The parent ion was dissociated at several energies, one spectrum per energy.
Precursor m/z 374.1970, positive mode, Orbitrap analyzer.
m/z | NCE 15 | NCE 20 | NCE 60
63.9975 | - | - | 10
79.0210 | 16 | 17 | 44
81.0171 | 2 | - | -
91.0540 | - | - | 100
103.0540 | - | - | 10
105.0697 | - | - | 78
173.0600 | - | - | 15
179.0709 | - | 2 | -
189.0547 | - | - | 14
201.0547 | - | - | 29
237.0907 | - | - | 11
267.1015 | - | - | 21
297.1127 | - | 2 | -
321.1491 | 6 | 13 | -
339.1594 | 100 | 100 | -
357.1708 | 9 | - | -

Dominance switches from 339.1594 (C21H23O4+) to 91.0540 (C7H7+) across the collision energy range.
Ionization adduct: [M+NH4]+. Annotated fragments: 339.1594 C21H23O4+, 321.1491 C21H21O3+, 267.1015 C17H15O3+, 237.0907 C16H13O2+, 201.0547 C12H9O3+, 189.0547 C11H9O3+, 173.0600 C11H9O2+, 105.0697 C8H9+. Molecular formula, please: C21H24O5. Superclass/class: Stilbenes. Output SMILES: COc1cc(CCc2ccccc2)c(C(=O)O)c2c1CC(C(C)(C)O)O2.
